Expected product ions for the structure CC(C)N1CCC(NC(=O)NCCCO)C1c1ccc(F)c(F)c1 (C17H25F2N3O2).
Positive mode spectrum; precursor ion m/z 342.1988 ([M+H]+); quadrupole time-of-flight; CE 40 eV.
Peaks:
HIGH, 30-100%: m/z 224.1251 [C13H16F2N+] 182.0781 [C10H10F2N+]
MID, 5-30%: m/z 267.1311 [C14H17F2N2O+] 241.1518 [C13H19F2N2+] 225.0840 [C11H11F2N2O+] 170.0781 [C9H10F2N+] 165.0515 [C10H7F2+] 156.0626 [C8H8F2N+] 153.0509 [C9H7F2+] 72.0817 [C4H10N+]
LOW, 0-5%: m/z 199.1047 [C10H13F2N2+] 180.0625 [C10H8F2N+] 154.0481 [C8H6F2N+] 145.0456 141.0516 [C8H7F2+] 136.0560 [C8H7FN+] 127.0362 [C7H5F2+]
Collision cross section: 182.7
